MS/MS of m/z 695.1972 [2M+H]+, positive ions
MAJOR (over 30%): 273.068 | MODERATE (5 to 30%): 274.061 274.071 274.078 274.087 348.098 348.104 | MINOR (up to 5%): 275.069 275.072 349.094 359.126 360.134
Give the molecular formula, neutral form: C16H17N3O4S
What's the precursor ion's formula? C32H35N6O8S2+
Instrument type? Bruker timsTOF Pro 2
Energy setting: 40 eV
CCS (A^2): 267.7
